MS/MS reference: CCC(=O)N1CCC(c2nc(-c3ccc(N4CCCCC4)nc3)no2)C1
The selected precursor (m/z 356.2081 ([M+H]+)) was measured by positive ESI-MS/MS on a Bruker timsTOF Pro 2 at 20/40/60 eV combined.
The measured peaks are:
[70.066, 10] C4H8N+, [98.060, 29] C5H8NO+, [132.056, 5] C7H6N3+, [147.067, 12] C7H7N4+, [148.051, 9] C7H6N3O+, [188.119, 7], [201.114, 11] C11H13N4+, [203.130, 73] C11H15N4+
[204.123, 20], [300.182, 5] C16H22N5O+, [356.209, 100] C19H26N5O2+
Ion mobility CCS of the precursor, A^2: 196.0
